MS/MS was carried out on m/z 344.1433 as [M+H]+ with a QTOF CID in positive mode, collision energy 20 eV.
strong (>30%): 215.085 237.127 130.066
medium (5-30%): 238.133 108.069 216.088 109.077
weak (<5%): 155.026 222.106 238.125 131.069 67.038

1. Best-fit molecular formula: C18H21N3O2S
2. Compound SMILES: CCCS(=O)(=O)Nc1cccc(NC(C)c2cccc(C#N)c2)c1
3. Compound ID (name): N-(3-{[1-(3-cyanophenyl)ethyl]amino}phenyl)propane-1-sulfonamide
